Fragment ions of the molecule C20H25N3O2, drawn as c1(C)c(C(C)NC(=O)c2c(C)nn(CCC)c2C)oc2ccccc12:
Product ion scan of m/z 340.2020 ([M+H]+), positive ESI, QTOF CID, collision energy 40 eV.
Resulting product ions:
208.145 ... 4% C11H18N3O+
182.130 ... 72% C9H16N3O+
166.101 ... 3%
165.103 ... 14% C9H13N2O+
159.081 ... 29% C11H11O+
140.082 ... 100% C6H10N3O+
139.124 ... 34% C8H15N2+
131.086 ... 3% C10H11+
131.049 ... 3% C9H7O+
123.056 ... 50% C6H7N2O+
97.076 ... 85% C5H9N2+
95.060 ... 2% C5H7N2+
